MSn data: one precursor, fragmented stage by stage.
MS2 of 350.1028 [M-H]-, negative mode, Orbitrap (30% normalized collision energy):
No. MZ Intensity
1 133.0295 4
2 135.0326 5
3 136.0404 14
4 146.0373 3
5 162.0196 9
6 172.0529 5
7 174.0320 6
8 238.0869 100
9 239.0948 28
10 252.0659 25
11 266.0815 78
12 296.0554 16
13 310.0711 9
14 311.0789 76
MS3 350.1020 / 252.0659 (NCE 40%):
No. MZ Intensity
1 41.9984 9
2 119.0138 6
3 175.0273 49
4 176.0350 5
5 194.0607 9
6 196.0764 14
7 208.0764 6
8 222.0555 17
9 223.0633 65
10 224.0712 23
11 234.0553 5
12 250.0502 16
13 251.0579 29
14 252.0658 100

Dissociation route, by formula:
C20H16NO5-, minus C5H6O2 gives C15H10NO3-
Q: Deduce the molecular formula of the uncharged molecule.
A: C20H17NO5
Q: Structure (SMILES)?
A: C#CCOc1ccc(C=CC(=O)Nc2ccccc2C(=O)O)cc1OC
